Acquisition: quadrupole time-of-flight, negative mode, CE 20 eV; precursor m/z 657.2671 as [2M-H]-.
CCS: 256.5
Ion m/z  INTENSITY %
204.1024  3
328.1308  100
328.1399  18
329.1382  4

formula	C17H19N3O4
fragments	328.1308 C17H18N3O4-, 204.1024 C12H14NO2-
smiles	O=C(O)Cn1ccc(NC(=O)c2ccc(OC3CCCC3)cc2)n1
